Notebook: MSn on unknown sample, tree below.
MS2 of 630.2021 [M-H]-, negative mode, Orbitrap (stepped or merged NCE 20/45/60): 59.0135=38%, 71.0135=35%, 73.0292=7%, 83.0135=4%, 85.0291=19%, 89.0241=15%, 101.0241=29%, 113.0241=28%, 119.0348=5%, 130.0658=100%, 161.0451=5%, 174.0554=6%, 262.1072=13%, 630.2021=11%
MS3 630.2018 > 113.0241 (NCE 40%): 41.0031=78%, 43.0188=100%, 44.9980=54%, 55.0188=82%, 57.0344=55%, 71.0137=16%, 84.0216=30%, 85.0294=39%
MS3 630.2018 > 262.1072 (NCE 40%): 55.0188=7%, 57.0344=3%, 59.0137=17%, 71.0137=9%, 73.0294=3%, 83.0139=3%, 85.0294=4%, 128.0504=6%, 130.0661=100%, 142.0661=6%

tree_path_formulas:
C27H36NO16- -(C22H31NO13)-> C5H5O3-
C27H36NO16- -(C13H20O12)-> C14H16NO4-
FORMULA	C27H37NO16
SMILES	O=C(O)Cc1cn(C2OCC(OC3OC(CO)C(O)C(O)C3O)C(O)C2OC2OC(CO)C(O)C(O)C2O)c2ccccc12
